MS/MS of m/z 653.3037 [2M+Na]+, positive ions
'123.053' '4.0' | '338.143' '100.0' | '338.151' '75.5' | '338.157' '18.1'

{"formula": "C15H20F3N3O", "precursor_ion": "C30H40F6N6NaO2+", "smiles": "Cc1nc(C(=O)N2CCC(C(F)(F)F)C3(CCC3)C2)c(C)[nH]1", "instrument": "Bruker timsTOF Pro 2", "collision_energy": "60 eV", "ccs": "250.4"}
